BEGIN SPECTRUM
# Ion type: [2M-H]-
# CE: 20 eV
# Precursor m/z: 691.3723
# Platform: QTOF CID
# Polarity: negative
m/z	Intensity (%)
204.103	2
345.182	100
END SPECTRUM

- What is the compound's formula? C19H26N2O4
- Which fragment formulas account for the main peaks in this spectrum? 345.182 C19H25N2O4-
- Give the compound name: 2-(1-{[2-(oxolan-3-yl)ethyl]carbamoyl}piperidin-4-yl)benzoic acid
- Which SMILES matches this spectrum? O=C(NCCC1CCOC1)N1CCC(c2ccccc2C(=O)O)CC1
